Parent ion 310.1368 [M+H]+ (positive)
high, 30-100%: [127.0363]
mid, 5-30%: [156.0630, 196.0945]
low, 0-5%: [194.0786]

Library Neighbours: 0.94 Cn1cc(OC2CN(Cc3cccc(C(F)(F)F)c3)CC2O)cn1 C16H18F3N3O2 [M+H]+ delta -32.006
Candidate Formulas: C10H23N5O2S2 (+0.7 ppm), C15H17F2N3O2 (+2.1 ppm), C14H22ClF2NO2 (-3.8 ppm), C8H14F3N9O (+7.1 ppm); 31 CHNOPSFCl formulas within 10 ppm
Formula: C15H17F2N3O2
Groups: alcohol; tertiary amine; benzene ring; pyrrolidine; pyrazole; aryl fluoride
Smiles: Cn1cc(OC2CN(Cc3c(F)cccc3F)CC2O)cn1
Instrument: Bruker timsTOF Pro 2
Collision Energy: 40 eV
Ccs: 169.8
